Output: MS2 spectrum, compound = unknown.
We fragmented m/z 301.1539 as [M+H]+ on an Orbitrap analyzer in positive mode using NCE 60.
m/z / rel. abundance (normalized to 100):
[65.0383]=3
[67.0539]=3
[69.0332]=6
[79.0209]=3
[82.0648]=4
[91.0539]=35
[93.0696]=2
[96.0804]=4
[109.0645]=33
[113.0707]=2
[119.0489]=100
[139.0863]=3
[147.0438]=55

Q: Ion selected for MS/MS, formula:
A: C17H21N2O3+
Q: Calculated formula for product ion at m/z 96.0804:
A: C6H10N+
Q: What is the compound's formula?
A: C17H20N2O3
Q: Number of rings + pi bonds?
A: 9
Q: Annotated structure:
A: O=C1CC2(CCN(C(=O)c3ccc4c(c3)COC4)CC2)CN1
